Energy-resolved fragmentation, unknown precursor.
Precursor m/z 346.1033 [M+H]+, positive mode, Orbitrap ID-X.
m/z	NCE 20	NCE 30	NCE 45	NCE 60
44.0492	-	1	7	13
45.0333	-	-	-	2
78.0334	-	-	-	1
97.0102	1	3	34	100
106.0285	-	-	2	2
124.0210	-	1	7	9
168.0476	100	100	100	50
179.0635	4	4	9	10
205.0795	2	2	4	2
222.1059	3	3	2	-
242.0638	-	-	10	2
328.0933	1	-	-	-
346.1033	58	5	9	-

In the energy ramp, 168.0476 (C8H10NOS+) starts as the base peak and 97.0102 (C5H5S+) ends as it.
1. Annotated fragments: 179.0635 C9H11N2S+; 168.0476 C8H10NOS+; 97.0102 C5H5S+; 44.0492 C2H6N+
2. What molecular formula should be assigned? C17H19N3OS2
3. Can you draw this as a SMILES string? c1(-c2c(C)nn(CCNC(=O)Cc3ccsc3)c2C)cccs1
